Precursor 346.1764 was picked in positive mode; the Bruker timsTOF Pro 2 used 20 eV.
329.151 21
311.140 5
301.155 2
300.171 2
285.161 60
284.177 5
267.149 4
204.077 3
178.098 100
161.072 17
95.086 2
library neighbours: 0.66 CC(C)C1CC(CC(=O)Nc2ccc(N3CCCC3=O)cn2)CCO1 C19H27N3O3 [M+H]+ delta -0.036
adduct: [M+H]+
formula: C18H23N3O4
fragments: 329.151 C18H21N2O4+; 311.140 C18H19N2O3+; 285.161 C17H21N2O2+; 284.177 C17H22N3O+; 267.149 C17H19N2O+; 204.077 C10H10N3O2+; 178.098 C9H12N3O+; 161.072 C9H9N2O+
groups: carboxylic acid, amide, urea, benzene ring
smiles: NC(=O)N1CCc2ccc(NC(=O)C3(C(=O)O)CCCCCC3)cc21
